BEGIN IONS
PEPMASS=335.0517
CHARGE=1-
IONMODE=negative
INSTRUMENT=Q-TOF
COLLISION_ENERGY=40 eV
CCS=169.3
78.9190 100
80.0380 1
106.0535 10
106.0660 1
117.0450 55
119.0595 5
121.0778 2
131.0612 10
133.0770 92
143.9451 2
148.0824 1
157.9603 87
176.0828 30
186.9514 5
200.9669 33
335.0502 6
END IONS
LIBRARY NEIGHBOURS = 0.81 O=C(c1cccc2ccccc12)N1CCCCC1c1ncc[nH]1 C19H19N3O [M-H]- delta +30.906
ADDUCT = [M-H]-
FORMULA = C14H17BrN4O
PRECURSOR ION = C14H16BrN4O-
FRAGMENTS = 200.9669 C6H6BrN2O-; 157.9603 C5H5BrN-; 133.0770 C8H9N2-; 117.0450 C7H5N2-; 78.9190 Br-
DIAGNOSTIC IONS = 78.9190 = bromide
SMILES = Cn1cc(Br)cc1C(=O)N1CCCCC1c1ncc[nH]1
NAME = 1-(4-bromo-1-methyl-1H-pyrrole-2-carbonyl)-2-(1H-imidazol-2-yl)piperidine
